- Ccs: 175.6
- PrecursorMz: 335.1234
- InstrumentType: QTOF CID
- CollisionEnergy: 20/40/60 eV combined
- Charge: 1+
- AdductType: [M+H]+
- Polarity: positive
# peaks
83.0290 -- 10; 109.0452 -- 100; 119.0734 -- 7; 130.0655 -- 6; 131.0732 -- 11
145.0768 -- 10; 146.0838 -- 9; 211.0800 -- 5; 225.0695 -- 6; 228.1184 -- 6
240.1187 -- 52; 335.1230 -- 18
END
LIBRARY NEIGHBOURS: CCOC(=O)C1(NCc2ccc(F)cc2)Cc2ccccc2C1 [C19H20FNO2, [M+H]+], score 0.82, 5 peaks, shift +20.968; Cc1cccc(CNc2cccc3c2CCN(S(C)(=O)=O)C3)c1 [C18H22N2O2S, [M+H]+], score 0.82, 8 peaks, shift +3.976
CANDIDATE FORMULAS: C17H19FN2O2S (+3.0 ppm), C20H18N2OS (+6.4 ppm), C16H18F4O3 (-9.2 ppm); 76 CHNOPSFCl formulas within 10 ppm
FORMULA: C17H19FN2O2S
NAME: N-[(3-fluorophenyl)methyl]-2-methanesulfonyl-1,2,3,4-tetrahydroisoquinolin-5-amine
SMILES: CS(=O)(=O)N1CCc2c(cccc2NCc2cccc(F)c2)C1
